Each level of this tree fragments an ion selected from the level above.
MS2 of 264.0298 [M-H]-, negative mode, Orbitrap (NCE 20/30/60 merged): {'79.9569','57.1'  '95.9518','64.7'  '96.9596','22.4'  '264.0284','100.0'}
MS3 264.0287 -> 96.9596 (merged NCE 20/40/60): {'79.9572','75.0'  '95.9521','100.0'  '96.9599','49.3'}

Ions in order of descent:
C7H10N3O6S- -(C7H9N3O2)-> HO4S-
{"formula": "C7H11N3O6S", "class": "Amino acids, peptides, and analogues", "smiles": "NC(=O)C1CCC2CN1C(=O)N2OS(=O)(=O)O", "name": "Avibactam"}
